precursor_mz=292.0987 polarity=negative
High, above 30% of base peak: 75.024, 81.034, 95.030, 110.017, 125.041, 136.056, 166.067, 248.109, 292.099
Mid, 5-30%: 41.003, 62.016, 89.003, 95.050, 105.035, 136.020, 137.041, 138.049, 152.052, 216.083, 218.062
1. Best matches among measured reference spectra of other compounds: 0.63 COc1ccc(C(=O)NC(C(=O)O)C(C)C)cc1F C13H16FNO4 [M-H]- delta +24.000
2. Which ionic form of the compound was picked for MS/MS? [M-H]-
3. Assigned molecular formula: C15H16FNO4
4. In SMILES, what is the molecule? c1(F)cc(C(C)NCc2ccc(C(=O)O)o2)ccc1OC
5. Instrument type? Orbitrap ID-X, MSn scans merged into one pseudo-MS2
6. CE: merged NCE 15/20/40/60
